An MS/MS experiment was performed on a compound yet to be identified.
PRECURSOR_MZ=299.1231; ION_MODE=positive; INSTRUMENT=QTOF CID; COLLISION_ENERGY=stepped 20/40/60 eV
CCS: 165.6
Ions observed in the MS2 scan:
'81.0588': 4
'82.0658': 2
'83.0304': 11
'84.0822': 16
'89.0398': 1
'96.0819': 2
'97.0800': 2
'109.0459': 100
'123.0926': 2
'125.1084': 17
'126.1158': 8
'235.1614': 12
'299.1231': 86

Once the [M+H]+ adduct is accounted for, M = 299.1231 - 1.0073 = 298.1158 Da.
36 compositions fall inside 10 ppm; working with C14H19FN2O2S (+2.3 ppm; RDBE 6).
So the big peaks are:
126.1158 C7H14N2+, loss of C7H6FO2S
125.1084 C7H13N2+, loss of C7H7FO2S
109.0459 C7H6F+, loss of C7H14N2O2S; fluorobenzyl
84.0822 C5H10N+, loss of C9H10FNO2S
81.0588 C5H7N+, loss of C9H13FNO2S
Which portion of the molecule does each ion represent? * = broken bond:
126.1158 *N1CCN2CCCC2C1
125.1084 *N1CCN2CCCC2C1
109.0459 *Cc1cccc(F)c1
This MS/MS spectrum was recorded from O=S(=O)(Cc1cccc(F)c1)N1CCN2CCCC2C1, which has the formula C14H19FN2O2S.
Configuration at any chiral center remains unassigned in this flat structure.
